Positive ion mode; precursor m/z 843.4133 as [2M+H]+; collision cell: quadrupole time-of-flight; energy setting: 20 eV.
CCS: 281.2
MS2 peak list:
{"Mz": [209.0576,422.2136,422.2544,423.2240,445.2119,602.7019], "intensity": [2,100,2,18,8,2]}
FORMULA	C21H31N3O4S
